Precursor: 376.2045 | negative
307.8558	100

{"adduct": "[M-H]-", "formula": "C20H28FN3O3", "instrument": "Orbitrap ID-X", "collision_energy": "merged NCE 15/20/60"}
